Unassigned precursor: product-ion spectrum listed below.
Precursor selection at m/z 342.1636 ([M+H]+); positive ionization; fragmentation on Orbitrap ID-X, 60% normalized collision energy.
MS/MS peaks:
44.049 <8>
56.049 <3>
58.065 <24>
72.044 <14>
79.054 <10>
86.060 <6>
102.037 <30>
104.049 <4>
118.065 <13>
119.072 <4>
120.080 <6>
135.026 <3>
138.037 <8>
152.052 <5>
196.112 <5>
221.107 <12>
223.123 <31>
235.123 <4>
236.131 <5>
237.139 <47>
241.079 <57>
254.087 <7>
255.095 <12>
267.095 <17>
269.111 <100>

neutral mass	341.1562
precursor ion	C19H24N3OS+
fragments	269.111 C16H17N2S+, 267.095 C16H15N2S+, 241.079 C14H13N2S+, 223.123 C15H15N2+, 118.065 C8H8N+, 102.037 C4H8NS+, 72.044 C3H6NO+, 58.065 C3H8N+
formula	C19H23N3OS
rdbe	10
groups	amide; thioether; benzene ring; pyrimidine
smiles	Cc1cccc(-c2nc3c(c(SCC(=O)N(C)C)n2)CCCC3)c1
